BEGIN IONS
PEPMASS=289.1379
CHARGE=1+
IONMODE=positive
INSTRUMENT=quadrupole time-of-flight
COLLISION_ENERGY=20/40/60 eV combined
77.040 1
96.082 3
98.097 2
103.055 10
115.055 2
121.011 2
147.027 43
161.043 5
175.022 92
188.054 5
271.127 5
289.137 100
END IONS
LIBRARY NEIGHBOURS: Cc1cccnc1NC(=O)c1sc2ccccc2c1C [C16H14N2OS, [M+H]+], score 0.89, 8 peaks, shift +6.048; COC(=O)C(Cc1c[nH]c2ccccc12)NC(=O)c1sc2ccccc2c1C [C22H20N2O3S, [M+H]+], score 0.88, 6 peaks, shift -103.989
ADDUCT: [M+H]+
CANDIDATE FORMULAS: C21H17F (-2.8 ppm), C15H25ClOS (-2.9 ppm), C16H20N2OS (+3.4 ppm), C10H22F2N2O3S (-4.5 ppm), C8H17ClN10 (-6.9 ppm); 29 CHNOPSFCl formulas within 10 ppm
FORMULA: C16H20N2OS
FRAGMENTS: 271.127 C16H19N2S+, 188.054 C11H10NS+, 175.022 C10H7OS+, 147.027 C9H7S+, 96.082 C6H10N+
NAME: 7-methyl-N-[(1-methylpyrrolidin-3-yl)methyl]-1-benzothiophene-2-carboxamide
SMILES: Cc1cccc2cc(C(=O)NCC3CCN(C)C3)sc12
